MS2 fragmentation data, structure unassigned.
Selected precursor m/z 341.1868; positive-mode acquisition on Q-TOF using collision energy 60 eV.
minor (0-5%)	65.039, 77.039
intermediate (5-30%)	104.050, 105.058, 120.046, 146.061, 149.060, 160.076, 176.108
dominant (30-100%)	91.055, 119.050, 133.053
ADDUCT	[M+H]+
FORMULA	C20H24N2O3
SMILES	COCc1ccccc1C(=O)NC1CCN(c2ccccc2OC)C1
NAME	2-(methoxymethyl)-N-[1-(2-methoxyphenyl)pyrrolidin-3-yl]benzamide
